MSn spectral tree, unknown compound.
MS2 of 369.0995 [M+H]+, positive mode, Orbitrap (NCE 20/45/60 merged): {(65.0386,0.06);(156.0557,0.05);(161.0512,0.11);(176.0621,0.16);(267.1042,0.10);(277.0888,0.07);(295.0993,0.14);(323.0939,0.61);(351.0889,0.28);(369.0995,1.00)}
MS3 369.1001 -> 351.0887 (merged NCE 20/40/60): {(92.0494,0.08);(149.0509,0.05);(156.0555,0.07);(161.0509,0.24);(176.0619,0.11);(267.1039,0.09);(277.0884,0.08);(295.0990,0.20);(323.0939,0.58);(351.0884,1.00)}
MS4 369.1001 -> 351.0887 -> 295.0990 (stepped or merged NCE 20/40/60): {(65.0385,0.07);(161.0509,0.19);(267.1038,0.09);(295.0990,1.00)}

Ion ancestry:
C18H14FN4O4+ -(H2O)-> C18H12FN4O3+ -(C2O2)-> C16H12FN4O+
Formula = C18H13FN4O4
Smiles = C(=O)(O)c1cccc(Nc2ncc(F)c(Nc3ccc(C(=O)O)cc3)n2)c1
